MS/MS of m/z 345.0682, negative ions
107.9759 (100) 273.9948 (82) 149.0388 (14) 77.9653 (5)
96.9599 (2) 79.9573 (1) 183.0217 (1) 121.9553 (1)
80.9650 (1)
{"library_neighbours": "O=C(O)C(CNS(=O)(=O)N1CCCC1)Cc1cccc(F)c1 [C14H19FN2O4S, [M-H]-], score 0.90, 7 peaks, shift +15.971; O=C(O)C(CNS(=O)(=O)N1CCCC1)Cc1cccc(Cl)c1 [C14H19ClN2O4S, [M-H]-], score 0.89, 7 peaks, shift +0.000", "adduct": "[M-H]-", "formula": "C14H19ClN2O4S", "neutral_losses": "C4H9N (pyrrolidine) to 273.9948", "rdbe": "6", "smiles": "C(CNS(=O)(=O)N1CCCC1)(Cc1ccc(Cl)cc1)C(=O)O", "name": "2-[(4-chlorophenyl)methyl]-3-[(pyrrolidine-1-sulfonyl)amino]propanoic acid", "instrument": "Orbitrap ID-X", "collision_energy": "30% (normalized)"}
